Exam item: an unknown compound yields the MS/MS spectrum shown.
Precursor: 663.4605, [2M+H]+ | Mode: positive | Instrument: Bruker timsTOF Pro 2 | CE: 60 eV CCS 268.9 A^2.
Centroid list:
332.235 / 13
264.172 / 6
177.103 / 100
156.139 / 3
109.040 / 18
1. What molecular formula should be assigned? C19H29N3O2
2. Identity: 1-(1-cyclopentyl-5-methyl-1H-pyrazole-4-carbonyl)-4-(oxolan-2-yl)piperidine
3. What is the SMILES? Cc1c(C(=O)N2CCC(C3CCCO3)CC2)cnn1C1CCCC1
